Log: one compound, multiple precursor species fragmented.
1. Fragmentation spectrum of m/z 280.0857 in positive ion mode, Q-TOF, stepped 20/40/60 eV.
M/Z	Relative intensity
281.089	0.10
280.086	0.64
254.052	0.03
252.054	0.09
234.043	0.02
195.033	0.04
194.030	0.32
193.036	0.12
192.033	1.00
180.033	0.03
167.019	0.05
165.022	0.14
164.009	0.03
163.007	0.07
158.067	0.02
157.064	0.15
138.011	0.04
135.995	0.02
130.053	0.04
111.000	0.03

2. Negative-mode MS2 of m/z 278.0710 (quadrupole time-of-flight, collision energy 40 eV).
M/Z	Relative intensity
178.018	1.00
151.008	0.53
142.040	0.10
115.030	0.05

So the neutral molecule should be 279.0784 from 280.0857 as [M+H]+, 279.0783 from 278.0710 as [M-H]-.
1. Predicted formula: C13H14ClN3O2
2. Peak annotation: from the [M-H]- precursor, 178.018 C8H5ClN3-, 142.040 C8H4N3-
3. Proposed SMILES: C(=O)(CCNc1ncnc2cc(Cl)ccc12)OCC
4. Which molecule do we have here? ethyl 3-[(7-chloroquinazolin-4-yl)amino]propanoate
